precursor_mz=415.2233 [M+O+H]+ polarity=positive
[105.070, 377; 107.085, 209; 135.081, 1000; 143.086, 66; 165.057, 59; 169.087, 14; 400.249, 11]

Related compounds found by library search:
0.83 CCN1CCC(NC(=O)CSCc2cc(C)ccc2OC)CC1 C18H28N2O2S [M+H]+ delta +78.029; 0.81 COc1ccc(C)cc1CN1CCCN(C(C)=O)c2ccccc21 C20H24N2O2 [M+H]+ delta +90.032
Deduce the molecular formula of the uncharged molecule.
C23H30N2O4
Connectivity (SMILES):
COc1ccc(C(=O)N2CCCN(Cc3cc(C)ccc3OC)CC2)c(OC)c1
Identify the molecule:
1-(2,4-dimethoxybenzoyl)-4-[(2-methoxy-5-methylphenyl)methyl]-1,4-diazepane
Instrument:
Bruker timsTOF Pro 2
Energy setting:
40 eV
CCS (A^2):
202.7
